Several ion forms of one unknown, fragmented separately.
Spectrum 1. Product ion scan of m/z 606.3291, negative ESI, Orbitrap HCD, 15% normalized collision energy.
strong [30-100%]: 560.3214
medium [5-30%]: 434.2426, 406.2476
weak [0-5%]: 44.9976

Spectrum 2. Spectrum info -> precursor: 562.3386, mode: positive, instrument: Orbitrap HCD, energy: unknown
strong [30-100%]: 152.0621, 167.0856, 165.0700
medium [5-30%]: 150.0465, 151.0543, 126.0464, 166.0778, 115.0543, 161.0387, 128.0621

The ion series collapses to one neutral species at 561.3309 from 606.3291 as [M+HCOO]-; 561.3313 from 562.3386 as [M+H]+.
FORMULA	C32H43N5O4
FRAGMENTS	from the [M+H]+ precursor, 167.0856 C13H11+, 166.0778 C13H10+, 165.0700 C13H9+
CLASS	Organic acids and derivatives > Carboxylic acids and derivatives > Amino acids, peptides, and analogues
SMILES	CNC(C)C(=O)NC1CN(C(=O)CC(C)C)CCC2CCC(C(=O)NC(c3ccccc3)c3ccccc3)N2C1=O
